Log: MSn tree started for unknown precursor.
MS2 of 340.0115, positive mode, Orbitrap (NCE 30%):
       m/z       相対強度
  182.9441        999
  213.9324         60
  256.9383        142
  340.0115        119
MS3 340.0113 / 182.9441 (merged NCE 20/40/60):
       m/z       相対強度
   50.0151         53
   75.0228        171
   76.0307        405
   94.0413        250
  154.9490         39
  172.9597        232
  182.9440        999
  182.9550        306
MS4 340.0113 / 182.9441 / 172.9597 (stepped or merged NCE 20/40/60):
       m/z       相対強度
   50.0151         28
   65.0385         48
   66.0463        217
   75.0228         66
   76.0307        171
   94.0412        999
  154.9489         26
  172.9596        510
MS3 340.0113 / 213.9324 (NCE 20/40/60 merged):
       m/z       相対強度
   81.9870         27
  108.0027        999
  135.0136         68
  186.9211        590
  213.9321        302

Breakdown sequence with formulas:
C13H15BrN3OS+, minus C6H11N3S gives C7H4BrO+
Precursor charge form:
[M+H]+
What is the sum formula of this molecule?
C13H14BrN3OS
2D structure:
CC(C)(C)c1nsc(NC(=O)c2ccccc2Br)n1
